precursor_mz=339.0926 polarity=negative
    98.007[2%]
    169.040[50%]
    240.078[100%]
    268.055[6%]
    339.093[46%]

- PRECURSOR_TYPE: [M-H]-
- Enter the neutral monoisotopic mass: 340.0994
- Which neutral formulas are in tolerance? C17H16N4O2S (+1.4 ppm), C13H21FO7S (+2.0 ppm), C14H20N4O2S2 (-8.5 ppm); 90 CHNOPSFCl formulas within 10 ppm
- Provide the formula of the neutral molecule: C17H16N4O2S
- Please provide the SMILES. CCNC(=O)c1cc(NC(=O)c2cnc(C)s2)nc2ccccc12
- Instrument: Bruker timsTOF Pro 2
- Energy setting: 20 eV
- Collision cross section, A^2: 187.1
